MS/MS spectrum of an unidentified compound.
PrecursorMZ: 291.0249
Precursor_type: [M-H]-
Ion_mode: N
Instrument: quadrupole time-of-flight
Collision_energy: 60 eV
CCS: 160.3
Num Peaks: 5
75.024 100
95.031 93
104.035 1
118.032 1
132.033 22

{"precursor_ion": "C13H8FN2O3S-", "fragments": "132.033 C7H4N2O-; 95.031 C6H4F-; 75.024 C6H3-", "formula": "C13H9FN2O3S", "groups": "sulfonamide, benzene ring, aryl fluoride", "name": "N-(1,2-benzoxazol-3-yl)-2-fluorobenzene-1-sulfonamide", "smiles": "O=S(=O)(Nc1noc2ccccc12)c1ccccc1F"}
